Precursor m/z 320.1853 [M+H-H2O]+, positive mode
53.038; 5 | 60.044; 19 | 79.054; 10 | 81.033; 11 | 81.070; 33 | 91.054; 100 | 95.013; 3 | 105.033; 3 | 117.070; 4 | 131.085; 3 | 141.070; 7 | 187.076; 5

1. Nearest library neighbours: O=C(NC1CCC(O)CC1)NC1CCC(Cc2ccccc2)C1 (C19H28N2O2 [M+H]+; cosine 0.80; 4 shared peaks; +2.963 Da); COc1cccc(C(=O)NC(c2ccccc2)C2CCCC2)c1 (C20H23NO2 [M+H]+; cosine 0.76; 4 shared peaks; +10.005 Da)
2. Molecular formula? C18H27NO5
3. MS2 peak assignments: 91.054 C7H7+; 81.070 C6H9+; 60.044 C2H6NO+
4. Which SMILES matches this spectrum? CC(C)(O)CC(CO)NC(=O)CC(O)CC(=O)Cc1ccccc1
5. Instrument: Orbitrap ID-X
6. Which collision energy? 60% (normalized)
